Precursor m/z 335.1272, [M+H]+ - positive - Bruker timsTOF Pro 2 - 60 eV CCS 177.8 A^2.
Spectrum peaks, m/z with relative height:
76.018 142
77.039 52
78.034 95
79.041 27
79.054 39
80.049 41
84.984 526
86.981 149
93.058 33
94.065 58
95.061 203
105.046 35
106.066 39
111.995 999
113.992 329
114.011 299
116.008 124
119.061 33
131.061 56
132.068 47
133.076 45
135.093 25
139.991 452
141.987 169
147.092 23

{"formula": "C16H19ClN4O2", "groups": "amide; methoxy; pyridine; pyrrolidine; pyrazole; aryl chloride", "name": "3-chloro-4-[(3S,4R)-3-(methoxymethyl)-4-(1-methyl-1H-pyrazol-4-yl)pyrrolidine-1-carbonyl]pyridine", "smiles": "COCC1CN(C(=O)c2ccncc2Cl)CC1c1cnn(C)c1"}
